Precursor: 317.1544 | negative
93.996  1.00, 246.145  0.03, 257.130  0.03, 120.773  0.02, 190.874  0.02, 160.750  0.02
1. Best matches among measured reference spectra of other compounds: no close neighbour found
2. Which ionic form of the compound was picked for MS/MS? [M-H]-
3. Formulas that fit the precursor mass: C14H26N2O4S (+1.1 ppm), C17H25F3S (-3.9 ppm), C11H24F2N2O6 (+4.5 ppm), C10H25F2N4O3P (-4.9 ppm); 31 CHNOPSFCl formulas within 10 ppm
4. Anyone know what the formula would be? C14H26N2O4S
5. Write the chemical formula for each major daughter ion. 93.996 CH4NO2S-
6. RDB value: 3
7. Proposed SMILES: CS(=O)(=O)NCCC(=O)N1CC2(CCCC2)CCC1CO
8. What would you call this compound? N-{3-[8-(hydroxymethyl)-7-azaspiro[4.5]decan-7-yl]-3-oxopropyl}methanesulfonamide
9. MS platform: Bruker timsTOF Pro 2
10. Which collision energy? 40 eV
11. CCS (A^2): 184.7
